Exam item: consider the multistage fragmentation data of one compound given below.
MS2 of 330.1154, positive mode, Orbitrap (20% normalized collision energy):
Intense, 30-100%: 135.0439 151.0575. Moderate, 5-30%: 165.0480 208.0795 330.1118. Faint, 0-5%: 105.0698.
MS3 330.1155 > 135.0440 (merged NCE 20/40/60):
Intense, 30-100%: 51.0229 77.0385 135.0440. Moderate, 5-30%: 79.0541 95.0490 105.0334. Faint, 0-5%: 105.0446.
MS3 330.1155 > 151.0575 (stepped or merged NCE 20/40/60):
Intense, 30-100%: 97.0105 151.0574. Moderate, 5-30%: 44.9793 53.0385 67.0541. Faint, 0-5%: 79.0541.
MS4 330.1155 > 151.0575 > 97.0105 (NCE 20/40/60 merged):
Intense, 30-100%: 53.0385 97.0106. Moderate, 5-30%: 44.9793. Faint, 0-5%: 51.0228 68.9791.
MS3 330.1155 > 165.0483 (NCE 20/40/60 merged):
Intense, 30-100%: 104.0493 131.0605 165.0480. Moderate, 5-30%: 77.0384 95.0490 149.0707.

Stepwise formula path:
C18H20NO3S+ -(C10H13NOS)-> C8H7O2+
C18H20NO3S+ -(C9H9NO3)-> C9H11S+ -(C4H6)-> C5H5S+
adduct: [M+H]+
formula: C18H19NO3S
smiles: COC(=O)c1ccc(C(=O)N(CCc2cccs2)C2CC2)cc1
